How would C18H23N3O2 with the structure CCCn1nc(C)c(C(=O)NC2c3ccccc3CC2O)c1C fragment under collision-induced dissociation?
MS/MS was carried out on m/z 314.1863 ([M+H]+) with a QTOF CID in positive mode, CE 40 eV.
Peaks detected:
mz:182.1292, h:65, label:C9H16N3O+ / mz:165.1027, h:33, label:C9H13N2O+ / mz:140.0825, h:82, label:C6H10N3O+ / mz:139.1237, h:51, label:C8H15N2+ / mz:133.0653, h:80, label:C9H9O+
mz:123.0560, h:84, label:C6H7N2O+ / mz:105.0705, h:24, label:C8H9+ / mz:97.0767, h:100, label:C5H9N2+
Collision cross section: 182.3
